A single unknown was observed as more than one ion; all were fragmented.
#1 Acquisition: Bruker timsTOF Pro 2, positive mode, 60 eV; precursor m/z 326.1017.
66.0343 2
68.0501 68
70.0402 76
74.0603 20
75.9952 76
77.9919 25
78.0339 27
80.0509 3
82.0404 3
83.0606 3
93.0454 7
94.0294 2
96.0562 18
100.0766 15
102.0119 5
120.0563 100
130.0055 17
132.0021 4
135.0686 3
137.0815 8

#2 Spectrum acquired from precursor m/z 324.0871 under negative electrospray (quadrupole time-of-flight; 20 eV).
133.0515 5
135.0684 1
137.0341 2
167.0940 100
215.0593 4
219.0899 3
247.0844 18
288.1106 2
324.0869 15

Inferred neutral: 325.0944 from 326.1017 as [M+H]+; 325.0944 from 324.0871 as [M-H]-
Determine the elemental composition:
C13H16ClN5O3
Annotated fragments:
from the [M-H]- precursor, 215.0593 C9H12ClN2O2-; 167.0940 C7H11N4O-; 133.0515 C6H5N4-
Structure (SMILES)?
COC1CC(c2ncn[nH]2)N(C(=O)Cc2c(C)noc2Cl)C1
